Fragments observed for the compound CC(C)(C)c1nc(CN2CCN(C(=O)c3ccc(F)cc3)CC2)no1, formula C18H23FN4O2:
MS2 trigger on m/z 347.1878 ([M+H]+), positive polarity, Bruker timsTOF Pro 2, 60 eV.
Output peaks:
74.0153 3 / 75.0234 6
95.0299 56 / 123.0251 100
CCS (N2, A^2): 192.1
